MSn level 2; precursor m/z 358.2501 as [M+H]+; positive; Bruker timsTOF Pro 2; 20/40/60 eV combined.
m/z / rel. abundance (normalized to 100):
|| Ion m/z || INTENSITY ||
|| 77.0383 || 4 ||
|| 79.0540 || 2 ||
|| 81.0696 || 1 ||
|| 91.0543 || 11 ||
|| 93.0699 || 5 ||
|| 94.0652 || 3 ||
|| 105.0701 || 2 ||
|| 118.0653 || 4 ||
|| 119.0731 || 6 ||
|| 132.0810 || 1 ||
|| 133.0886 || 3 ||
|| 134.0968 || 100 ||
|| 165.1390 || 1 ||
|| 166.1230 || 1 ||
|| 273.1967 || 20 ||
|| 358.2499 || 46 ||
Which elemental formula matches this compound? C21H31N3O2
Proposed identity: 4-cyclopropaneamido-N-{[3-(dimethylamino)phenyl]methyl}-N-methylcyclohexane-1-carboxamide
Predicted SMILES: CN(Cc1cccc(N(C)C)c1)C(=O)C1CCC(NC(=O)C2CC2)CC1
